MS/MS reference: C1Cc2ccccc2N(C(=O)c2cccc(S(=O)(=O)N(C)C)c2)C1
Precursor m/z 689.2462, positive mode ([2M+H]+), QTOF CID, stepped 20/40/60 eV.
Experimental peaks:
over 30%: m/z 345.127
5 to 30%: m/z 210.092	212.038	236.107
